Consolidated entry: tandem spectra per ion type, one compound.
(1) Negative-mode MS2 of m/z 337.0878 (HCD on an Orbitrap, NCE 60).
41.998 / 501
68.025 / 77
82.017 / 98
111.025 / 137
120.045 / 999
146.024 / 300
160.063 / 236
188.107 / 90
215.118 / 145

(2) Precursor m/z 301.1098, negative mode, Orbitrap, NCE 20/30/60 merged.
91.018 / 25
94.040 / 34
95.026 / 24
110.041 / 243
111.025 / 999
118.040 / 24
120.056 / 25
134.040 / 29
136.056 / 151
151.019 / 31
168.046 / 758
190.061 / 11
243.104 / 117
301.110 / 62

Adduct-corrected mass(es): 302.1184 from 337.0878 as [M+Cl]-; 302.1171 from 301.1098 as [M-H]-.
State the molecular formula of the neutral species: C15H15FN4O2. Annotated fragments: from the [M+Cl]- precursor, 41.998 CNO-. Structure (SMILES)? O=C(COc1ccc(F)cc1)NC1CN(c2cnccn2)C1.
